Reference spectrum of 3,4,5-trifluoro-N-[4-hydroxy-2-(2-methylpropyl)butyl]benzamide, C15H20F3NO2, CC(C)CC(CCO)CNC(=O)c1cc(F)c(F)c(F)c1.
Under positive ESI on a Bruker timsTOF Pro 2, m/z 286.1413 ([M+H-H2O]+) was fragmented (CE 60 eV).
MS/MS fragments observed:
81.0136;27  131.0107;100  159.0093;78
